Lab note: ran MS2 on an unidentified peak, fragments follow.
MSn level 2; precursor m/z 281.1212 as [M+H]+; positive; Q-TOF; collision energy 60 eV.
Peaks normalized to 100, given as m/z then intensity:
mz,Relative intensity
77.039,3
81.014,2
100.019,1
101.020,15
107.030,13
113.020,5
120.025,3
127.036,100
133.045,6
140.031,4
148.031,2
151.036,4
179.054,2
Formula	C13H14F2N4O
Smiles	CC(=O)N(C)Cc1cn(Cc2ccc(F)cc2F)nn1
